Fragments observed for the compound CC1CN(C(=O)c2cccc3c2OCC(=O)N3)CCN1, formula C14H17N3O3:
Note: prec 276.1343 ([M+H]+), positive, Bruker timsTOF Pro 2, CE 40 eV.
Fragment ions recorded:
Peak m/z = 92.050, 93.034, 105.034, 106.030, 120.045, 146.025, 148.040, 176.035
intensity = 28, 20, 67, 130, 54, 71, 521, 1000
CCS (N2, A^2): 165.0
